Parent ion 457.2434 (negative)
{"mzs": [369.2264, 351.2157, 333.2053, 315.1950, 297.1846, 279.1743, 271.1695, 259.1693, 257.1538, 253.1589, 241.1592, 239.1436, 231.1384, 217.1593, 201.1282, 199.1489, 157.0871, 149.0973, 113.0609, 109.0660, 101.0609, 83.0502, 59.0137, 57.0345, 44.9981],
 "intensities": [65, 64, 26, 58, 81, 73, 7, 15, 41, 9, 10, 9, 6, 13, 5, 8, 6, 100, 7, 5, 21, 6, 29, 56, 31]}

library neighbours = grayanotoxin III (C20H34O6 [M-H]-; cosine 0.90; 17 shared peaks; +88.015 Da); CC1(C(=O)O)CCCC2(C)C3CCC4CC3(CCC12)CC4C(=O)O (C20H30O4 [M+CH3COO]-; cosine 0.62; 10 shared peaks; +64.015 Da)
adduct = [M+HCOO]-
formula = C22H36O7
class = Lipids and lipid-like molecules > Prenol lipids > Diterpenoids
smiles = CC(=O)OC1C2CCC3C(C)(O)C4CC(O)C(C)(C)C4(O)C(O)CC13CC2(C)O
name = Grayanotoxin i
reported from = Eubotryoides grayana, Rhododendron luteum, Rhododendron decorum and 14 more
instrument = Orbitrap ID-X
collision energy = NCE 60
